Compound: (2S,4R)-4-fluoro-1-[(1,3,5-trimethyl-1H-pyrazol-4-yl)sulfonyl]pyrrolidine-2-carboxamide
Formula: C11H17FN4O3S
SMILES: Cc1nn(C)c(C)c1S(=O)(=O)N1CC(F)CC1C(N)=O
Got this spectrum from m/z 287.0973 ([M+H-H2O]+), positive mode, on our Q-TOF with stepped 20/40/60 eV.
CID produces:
STRONG: 109.076 [C6H9N2+] / 287.097 [C11H16FN4O2S+] | MEDIUM: 68.050 [C4H6N+] / 118.053 / 151.033 | WEAK: 137.071
Ion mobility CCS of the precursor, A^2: 177.7
